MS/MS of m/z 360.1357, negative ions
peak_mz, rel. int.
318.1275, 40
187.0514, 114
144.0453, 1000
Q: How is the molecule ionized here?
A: [M-H]-
Q: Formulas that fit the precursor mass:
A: C21H19N3O3 (+0.9 ppm), C12H29FN3O2PS2 (+1.9 ppm), C11H25FN3O7P (+4.3 ppm), C14H30ClFNO2PS (+6.2 ppm); 81 CHNOPSFCl formulas within 10 ppm
Q: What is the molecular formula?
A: C21H19N3O3
Q: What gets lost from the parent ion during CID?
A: C2H2O (ketene) to 318.1275
Q: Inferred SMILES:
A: c1(=O)[nH]cc(C(=O)NC2CCN(C(C)=O)c3ccccc32)c2ccccc12
Q: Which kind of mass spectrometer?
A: Bruker timsTOF Pro 2
Q: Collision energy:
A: 40 eV
Q: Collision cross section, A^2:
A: 195.3
